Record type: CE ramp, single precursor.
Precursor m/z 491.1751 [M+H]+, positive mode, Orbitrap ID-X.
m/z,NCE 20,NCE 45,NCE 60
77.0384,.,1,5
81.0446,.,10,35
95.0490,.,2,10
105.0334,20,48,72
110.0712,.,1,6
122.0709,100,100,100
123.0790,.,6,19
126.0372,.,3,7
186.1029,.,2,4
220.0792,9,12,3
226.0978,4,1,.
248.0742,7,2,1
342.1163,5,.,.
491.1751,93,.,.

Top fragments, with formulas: 220.0792 C12H14NOS+, 123.0790 C6H9N3+, 122.0709 C6H8N3+, 105.0334 C7H5O+, 95.0490 C6H7O+
Best-fit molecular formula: C26H26N4O4S
Molecular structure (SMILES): c1cccc(C(=O)OCCC(SC(=O)c2ccccc2)=C(C)N(C=O)Cc2cnc(C)nc2N)c1
Structure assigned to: Bentiamine
